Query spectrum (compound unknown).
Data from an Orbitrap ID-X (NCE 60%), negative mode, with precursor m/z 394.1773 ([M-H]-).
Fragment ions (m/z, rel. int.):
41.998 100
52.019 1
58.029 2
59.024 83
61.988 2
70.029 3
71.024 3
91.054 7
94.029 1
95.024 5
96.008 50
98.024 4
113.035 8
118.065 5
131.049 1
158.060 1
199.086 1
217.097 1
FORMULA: C22H25N3O4
SMILES: O=C(CC1NC(=O)N(CCc2ccccc2)C1=O)NC(CO)Cc1ccccc1
